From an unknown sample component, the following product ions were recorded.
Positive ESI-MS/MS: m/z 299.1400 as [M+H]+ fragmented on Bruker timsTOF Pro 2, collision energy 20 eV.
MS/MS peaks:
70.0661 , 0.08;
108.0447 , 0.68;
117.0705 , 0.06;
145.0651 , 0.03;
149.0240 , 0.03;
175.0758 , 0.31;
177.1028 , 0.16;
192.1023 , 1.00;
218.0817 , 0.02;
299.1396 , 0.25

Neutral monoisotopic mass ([M+H]+): 299.1400 - 1.0073 = 298.1327 Da
Even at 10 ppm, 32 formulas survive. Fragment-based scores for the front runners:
C14H19FN2O4 -0.5 ppm, 96%
C17H18N2O3 +3.3 ppm, 97%
C14H22N2O3S -8.0 ppm, 96%
Going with C17H18N2O3 here - most fragments fit it, +3.3 ppm off, RDBE 10.
Proposed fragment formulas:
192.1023 C11H14NO2+, loss of C6H5NO
177.1028 C10H13N2O+, loss of C7H6O2
175.0758 C11H11O2+, loss of C6H8N2O
145.0651 C10H9O+, loss of C7H10N2O2
117.0705 C9H9+, loss of C8H10N2O3
108.0447 C6H6NO+, loss of C11H13NO2
70.0661 C4H8N+, loss of C13H11NO3; pyrrolinium (proline/pyrrolidine immonium)
Parts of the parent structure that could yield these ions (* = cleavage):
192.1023 *N1CCCC1c1ccc2c(c1)OCO2
177.1028 *C1CCCN1C(=O)c1[nH]ccc1C
175.0758 *CCCC(*)c1ccc2c(c1)OCO2
108.0447 *C(=O)c1[nH]ccc1C
Structure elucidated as Cc1cc[nH]c1C(=O)N1CCCC1c1ccc2c(c1)OCO2; its formula is C17H18N2O3.
